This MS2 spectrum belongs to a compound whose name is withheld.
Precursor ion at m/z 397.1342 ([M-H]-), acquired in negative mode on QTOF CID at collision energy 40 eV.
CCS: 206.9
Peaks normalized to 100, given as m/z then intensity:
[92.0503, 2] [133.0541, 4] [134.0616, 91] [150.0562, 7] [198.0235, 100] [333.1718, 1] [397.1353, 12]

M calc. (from [M-H]-): 397.1342 + 1.0073 = 398.1415 Da
Accurate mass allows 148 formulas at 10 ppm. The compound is C20H22N4O3S (+0.5 ppm, 12 rings plus double bonds).
Proposed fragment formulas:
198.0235 C8H8NO3S-, loss of C12H13N3
134.0616 C8H8NO-, loss of C12H13N3O2S
Here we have N-(4-{[3-(4-propylphenyl)-1H-pyrazol-5-yl]sulfamoyl}phenyl)acetamide, C20H22N4O3S, whose SMILES is CCCc1ccc(-c2cc(NS(=O)(=O)c3ccc(NC(C)=O)cc3)[nH]n2)cc1.
